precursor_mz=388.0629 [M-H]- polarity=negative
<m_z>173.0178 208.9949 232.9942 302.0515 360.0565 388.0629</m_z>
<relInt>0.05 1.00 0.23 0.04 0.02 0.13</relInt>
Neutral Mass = 389.0713
Formula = C17H16ClN5O2S
Rdbe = 12
Groups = amide, benzene ring, thiazole, aryl chloride
Smiles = N(C(=O)c1cn(CC2(C)COC2)nn1)c1nc(-c2ccccc2Cl)cs1
Instrument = Bruker timsTOF Pro 2
Collision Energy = stepped 20/40/60 eV
Ccs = 202.6
